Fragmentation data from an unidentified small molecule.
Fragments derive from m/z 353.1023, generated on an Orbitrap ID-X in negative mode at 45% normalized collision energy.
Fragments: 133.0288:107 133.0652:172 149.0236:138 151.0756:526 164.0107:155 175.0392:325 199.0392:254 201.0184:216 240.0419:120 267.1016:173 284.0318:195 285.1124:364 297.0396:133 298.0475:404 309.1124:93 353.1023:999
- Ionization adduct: [M-H]-
- Formula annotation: C20H18O6
- Which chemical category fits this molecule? Phenylpropanoids and polyketides / Isoflavonoids
- Canonical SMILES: CC(C)=CCc1c(O)cc(O)c2c(=O)c(-c3ccc(O)cc3O)coc12
- Any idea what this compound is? 2,3-Dehydrokievitone
- From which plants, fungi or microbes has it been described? Phaseolus vulgaris, Lupinus luteus, Phaseolus lunatus, Glycyrrhiza inflata and 1 more
